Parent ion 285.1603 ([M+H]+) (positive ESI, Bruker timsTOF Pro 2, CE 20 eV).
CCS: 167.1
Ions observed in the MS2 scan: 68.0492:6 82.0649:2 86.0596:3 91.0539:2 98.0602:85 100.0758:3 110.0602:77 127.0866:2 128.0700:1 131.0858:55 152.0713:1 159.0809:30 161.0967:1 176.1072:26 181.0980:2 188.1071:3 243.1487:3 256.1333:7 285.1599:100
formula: C17H20N2O2
smiles: Cc1noc(C)c1CNC(=O)C1CC(c2ccccc2)C1
